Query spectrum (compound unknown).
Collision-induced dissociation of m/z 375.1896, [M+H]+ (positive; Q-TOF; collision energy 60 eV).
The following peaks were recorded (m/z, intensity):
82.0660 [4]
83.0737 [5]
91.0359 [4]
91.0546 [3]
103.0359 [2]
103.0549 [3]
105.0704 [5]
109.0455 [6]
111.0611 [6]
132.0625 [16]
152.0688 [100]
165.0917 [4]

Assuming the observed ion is [M+H]+, M is 375.1896 - 1.0073 = 374.1823 Da.
Formula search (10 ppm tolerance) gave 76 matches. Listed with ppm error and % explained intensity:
C13H23FN8O4 -0.8 ppm, 100%
C18H25F3N2O3 +1.6 ppm, 100%
C14H24F2N8S +2.8 ppm, 100%
C21H24F2N2O2 +4.6 ppm, 100%
C13H23FN8O4 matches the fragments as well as C18H25F3N2O3; still, the formula is C18H25F3N2O3 (+1.6 ppm, RDBE 6).
Major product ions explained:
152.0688 C6H9F3N+, loss of C12H17NO3
132.0625 C6H8F2N+, loss of C12H18FNO3
105.0704 C8H9+, loss of C10H17F3N2O3
83.0737 C5H9N+, loss of C13H17F3NO3
82.0660 C5H8N+, loss of C13H18F3NO3
Identified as COc1ccc(CCNC(=O)N2CCC(C(F)(F)F)C2(C)C)c(OC)c1 (molecular formula C18H25F3N2O3).
